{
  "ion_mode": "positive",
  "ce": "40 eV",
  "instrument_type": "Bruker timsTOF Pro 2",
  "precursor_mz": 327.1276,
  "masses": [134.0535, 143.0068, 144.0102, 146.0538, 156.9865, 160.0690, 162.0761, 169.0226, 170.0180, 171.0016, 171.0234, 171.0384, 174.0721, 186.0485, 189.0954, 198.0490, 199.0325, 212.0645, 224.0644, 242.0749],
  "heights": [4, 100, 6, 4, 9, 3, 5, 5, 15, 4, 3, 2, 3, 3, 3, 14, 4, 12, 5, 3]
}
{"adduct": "[M+H]+", "neutral_mass": "326.1197", "precursor_ion": "C16H21ClFN2O2+", "fragments": "212.0645 C11H12ClFN+, 198.0490 C10H10ClFN+, 170.0180 C8H6ClFN+, 156.9865 C7H3ClFO+, 143.0068 C7H5ClF+", "formula": "C16H20ClFN2O2", "rdbe": "7", "groups": "amide; secondary amine; benzene ring; aryl fluoride; aryl chloride", "name": "2-{[2-(4-chloro-3-fluorophenyl)oxolan-3-yl]amino}-N-(prop-2-en-1-yl)propanamide", "smiles": "C=CCNC(=O)C(C)NC1CCOC1c1ccc(Cl)c(F)c1"}
